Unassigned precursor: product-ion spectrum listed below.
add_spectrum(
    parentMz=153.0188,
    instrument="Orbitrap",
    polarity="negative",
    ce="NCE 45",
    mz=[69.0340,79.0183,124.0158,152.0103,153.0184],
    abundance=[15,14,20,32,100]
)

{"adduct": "[M-H]-", "formula": "C7H6O4", "smiles": "O=Cc1cc(O)c(O)c(O)c1", "name": "3,4,5-Trihydroxybenzaldehyde", "main_family": "Fabaceae"}
